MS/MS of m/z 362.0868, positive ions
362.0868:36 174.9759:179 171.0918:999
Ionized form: [M+H]+. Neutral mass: 361.0793. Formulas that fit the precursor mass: C18H14ClF2N3O (+0.5 ppm), C9H17ClFN5O7 (-1.5 ppm), C8H12ClF4N9O (+1.6 ppm), C14H15F3N3O3P (-2.2 ppm), C21H13ClFN3 (+3.7 ppm); 57 CHNOPSFCl formulas within 5 ppm. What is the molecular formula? C18H14ClF2N3O. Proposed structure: O=C(NCCc1ccn(-c2ccccc2)n1)c1cc(F)c(F)cc1Cl. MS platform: Orbitrap ID-X. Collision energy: NCE 30%.
